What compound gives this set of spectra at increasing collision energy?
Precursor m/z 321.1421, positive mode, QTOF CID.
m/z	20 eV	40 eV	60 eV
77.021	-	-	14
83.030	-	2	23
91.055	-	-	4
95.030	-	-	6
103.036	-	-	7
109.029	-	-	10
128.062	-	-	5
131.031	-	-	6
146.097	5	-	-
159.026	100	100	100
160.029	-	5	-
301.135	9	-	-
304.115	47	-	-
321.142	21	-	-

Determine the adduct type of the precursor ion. [M+H]+
Interpreted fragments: 304.115 C17H16F2NO2+; 159.026 C7H5F2O2+
Anyone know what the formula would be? C17H18F2N2O2
Report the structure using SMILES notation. Cc1cc(C(F)F)oc1C(=O)N1CC(N)C(c2ccccc2)C1
